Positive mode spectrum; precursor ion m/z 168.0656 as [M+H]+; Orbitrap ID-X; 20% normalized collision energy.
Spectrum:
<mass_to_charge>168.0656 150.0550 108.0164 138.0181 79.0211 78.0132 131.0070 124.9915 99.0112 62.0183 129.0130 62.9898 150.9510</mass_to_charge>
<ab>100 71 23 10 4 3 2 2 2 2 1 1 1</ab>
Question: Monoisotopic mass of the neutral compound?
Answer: 167.0582
Question: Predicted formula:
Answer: C8H9NO3
Question: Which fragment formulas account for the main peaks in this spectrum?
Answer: 150.0550 C8H8NO2+, 138.0181 C6H4NO3+
Question: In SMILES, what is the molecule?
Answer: Cc1ccc(C(=O)O)c(=O)n1C
